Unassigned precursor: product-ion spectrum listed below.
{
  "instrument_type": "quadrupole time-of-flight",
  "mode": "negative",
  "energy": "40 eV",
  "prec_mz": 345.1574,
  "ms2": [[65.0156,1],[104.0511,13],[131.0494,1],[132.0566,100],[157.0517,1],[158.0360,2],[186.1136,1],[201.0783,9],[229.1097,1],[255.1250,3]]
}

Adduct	[M-H]-
Precursor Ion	C17H21N4O4-
Fragments	201.0783 C10H9N4O-, 132.0566 C7H6N3-, 104.0511 C7H6N-
Formula	C17H22N4O4
Rdbe	9
Smiles	CCOC1CC(NC(=O)c2cnn3ccc(C)nc23)(C(=O)O)C1(C)C
